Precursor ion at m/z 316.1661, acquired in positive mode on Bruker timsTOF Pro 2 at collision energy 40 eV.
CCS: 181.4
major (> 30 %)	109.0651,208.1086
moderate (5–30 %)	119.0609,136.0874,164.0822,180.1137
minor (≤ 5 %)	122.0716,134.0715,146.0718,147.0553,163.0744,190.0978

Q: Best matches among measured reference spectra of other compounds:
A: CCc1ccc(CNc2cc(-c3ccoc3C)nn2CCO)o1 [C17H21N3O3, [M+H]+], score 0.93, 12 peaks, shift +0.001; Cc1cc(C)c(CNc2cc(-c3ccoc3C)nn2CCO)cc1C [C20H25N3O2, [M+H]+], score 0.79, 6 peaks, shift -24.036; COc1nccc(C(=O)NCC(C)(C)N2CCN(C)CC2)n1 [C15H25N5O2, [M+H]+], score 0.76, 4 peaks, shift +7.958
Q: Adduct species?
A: [M+H]+
Q: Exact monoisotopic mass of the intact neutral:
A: 315.1583
Q: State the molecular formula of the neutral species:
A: C17H21N3O3
Q: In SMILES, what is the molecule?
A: Cc1cc(CNc2cc(-c3ccoc3C)nn2CCO)c(C)o1
